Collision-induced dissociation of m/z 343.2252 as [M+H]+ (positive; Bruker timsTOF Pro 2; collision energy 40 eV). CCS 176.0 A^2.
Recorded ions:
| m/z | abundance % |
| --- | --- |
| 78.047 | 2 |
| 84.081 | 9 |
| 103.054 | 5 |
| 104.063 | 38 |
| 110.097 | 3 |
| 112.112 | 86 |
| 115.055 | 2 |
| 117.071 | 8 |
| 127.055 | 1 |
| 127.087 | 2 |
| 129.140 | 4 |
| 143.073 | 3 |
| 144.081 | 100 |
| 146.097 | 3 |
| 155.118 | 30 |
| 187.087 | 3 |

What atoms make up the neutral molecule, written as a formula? C18H26N6O. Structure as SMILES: CCN1CCC(NC(=O)NC(C)c2ccc(-n3ccnn3)cc2)CC1.
